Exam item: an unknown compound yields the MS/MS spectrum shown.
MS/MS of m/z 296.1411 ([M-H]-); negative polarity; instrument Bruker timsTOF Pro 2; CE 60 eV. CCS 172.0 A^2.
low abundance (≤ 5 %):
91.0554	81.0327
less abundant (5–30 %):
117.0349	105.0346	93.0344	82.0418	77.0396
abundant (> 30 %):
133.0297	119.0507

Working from [M-H]-: M = 296.1411 + 1.0073 = 297.1484 Da.
Mass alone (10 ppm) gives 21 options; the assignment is C17H19N3O2, error +2.2 ppm, RDBE 10.
Can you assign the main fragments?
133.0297 C8H5O2-, loss of C9H13N3
119.0507 C8H7O-, loss of C9H11N3O
117.0349 C8H5O-, loss of C9H13N3O
105.0346 C7H5O-, loss of C10H13N3O
93.0344 C6H5O-, loss of C11H13N3O
91.0554 C7H7-, loss of C10H11N3O2
82.0418 C3H4N3-, loss of C14H14O2
77.0396 C6H5-, loss of C11H13N3O2
Interpreted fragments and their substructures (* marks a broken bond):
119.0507 *C1COc2ccccc21
117.0349 *C1COc2ccccc21
105.0346 *COc1ccccc1*
93.0344 *Oc1ccccc1*
Record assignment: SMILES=CC(C1CC1)n1nccc1NC(=O)C1COc2ccccc21; formula=C17H19N3O2
